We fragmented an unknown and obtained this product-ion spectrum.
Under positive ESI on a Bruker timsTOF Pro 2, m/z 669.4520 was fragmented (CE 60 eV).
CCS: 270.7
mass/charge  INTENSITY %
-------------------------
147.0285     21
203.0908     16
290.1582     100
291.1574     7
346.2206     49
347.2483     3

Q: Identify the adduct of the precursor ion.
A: [2M+Na]+
Q: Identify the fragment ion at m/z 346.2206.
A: C16H29N5NaO2+
Q: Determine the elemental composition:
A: C16H29N5O2
Q: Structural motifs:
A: urea; pyrrolidine
Q: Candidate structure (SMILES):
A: C(C)(C)COC1CCN(C(=O)NCc2ncnn2C(C)(C)C)C1
